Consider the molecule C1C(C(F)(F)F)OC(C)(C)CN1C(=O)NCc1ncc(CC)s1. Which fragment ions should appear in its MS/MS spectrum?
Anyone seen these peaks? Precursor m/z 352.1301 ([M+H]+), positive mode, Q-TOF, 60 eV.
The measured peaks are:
    184.095 3
    168.064 2
    156.027 21
    154.048 2
    138.017 3
    126.038 100
    112.038 2
    99.027 78
    97.011 4
    93.058 3
    88.020 9
    82.066 4
    74.005 12
    65.039 9
